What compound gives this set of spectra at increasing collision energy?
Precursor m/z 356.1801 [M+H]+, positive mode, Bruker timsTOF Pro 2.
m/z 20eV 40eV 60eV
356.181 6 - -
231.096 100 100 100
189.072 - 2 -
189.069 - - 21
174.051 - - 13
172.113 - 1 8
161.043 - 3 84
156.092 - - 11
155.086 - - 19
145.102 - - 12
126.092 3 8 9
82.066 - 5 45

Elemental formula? C20H25N3OS
Elucidated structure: C(CC(=O)Nc1nc(-c2ccc3c(c2)CCC3)c(C)s1)C1CCNC1
Name: N-[4-(2,3-dihydro-1H-inden-5-yl)-5-methyl-1,3-thiazol-2-yl]-3-(pyrrolidin-3-yl)propanamide
